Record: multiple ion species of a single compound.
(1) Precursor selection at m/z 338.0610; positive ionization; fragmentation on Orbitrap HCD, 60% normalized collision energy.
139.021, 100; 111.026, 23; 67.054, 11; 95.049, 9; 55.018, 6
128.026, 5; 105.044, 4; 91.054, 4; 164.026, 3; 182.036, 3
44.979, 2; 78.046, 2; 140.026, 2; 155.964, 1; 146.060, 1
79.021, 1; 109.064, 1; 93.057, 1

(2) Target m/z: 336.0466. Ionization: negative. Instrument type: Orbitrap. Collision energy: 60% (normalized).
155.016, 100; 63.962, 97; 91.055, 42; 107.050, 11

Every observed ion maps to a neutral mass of 337.0537 from 338.0610 as [M+H]+, 337.0539 from 336.0466 as [M-H]-.
Molecular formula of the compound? C16H16ClNO3S
Which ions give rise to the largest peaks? from the [M-H]- precursor, 91.055 C7H7-, 63.962 O2S-
SMILES: Cc1ccc(S(=O)(=O)CCC(=O)Nc2ccc(Cl)cc2)cc1
